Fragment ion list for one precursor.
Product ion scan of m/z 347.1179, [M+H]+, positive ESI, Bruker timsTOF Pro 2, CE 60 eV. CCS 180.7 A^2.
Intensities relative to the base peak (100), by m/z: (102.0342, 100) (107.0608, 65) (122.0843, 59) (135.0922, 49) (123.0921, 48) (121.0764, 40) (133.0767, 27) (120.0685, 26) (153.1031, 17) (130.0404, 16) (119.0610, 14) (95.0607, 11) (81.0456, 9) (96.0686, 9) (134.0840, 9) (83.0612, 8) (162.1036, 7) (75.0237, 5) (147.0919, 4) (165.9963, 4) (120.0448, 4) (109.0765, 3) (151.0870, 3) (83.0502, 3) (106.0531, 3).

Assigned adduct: [M+H]+. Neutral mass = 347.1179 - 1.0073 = 346.1106 Da.
Formula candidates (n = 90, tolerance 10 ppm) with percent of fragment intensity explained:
C13H19FN4O4S -1.4 ppm, 100%
C16H18N4O3S +1.9 ppm, 100%
C14H23N2O4PS -2.9 ppm, 100%
C15H20ClFN2O4 +3.1 ppm, 100%
C15H23ClN2O3S -3.4 ppm, 100%
Parsimony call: C16H18N4O3S (+1.9 ppm, RDBE 10) beats C13H19FN4O4S, which covers the fragments equally but needs more heteroatom kinds.
Candidate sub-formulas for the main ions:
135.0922 C8H11N2+, loss of C8H8N2O3S
133.0767 C8H9N2+, loss of C8H10N2O3S
123.0921 C7H11N2+, loss of C9H8N2O3S
122.0843 C7H10N2+, loss of C9H9N2O3S
121.0764 C7H9N2+, loss of C9H10N2O3S
107.0608 C6H7N2+, loss of C10H12N2O3S
102.0342 C7H4N+, loss of C9H15N3O3S
Likely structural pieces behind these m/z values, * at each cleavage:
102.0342 *c1cccc(C#N)c1
Answer: C16H18N4O3S, Cn1ccnc1C1OCCC1CNS(=O)(=O)c1cccc(C#N)c1
